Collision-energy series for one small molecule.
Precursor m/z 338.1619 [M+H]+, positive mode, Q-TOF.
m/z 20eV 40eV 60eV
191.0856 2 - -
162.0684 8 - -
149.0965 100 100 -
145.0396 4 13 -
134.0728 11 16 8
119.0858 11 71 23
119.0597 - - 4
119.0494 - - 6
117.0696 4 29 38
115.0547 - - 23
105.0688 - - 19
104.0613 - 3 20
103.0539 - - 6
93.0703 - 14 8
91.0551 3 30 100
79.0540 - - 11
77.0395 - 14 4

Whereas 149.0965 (C10H13O+) is the most intense fragment under gentle conditions, 91.0551 (C7H7+) prevails under harsh ones.
FRAGMENTS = 149.0965 C10H13O+; 119.0858 C9H11+; 117.0696 C9H9+; 115.0547 C9H7+; 105.0688 C8H9+; 104.0613 C8H8+; 93.0703 C7H9+; 91.0551 C7H7+
FORMULA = C18H19N5O2
SMILES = COc1ccc(C)cc1C(C)NC(=O)c1ccccc1-n1cnnn1
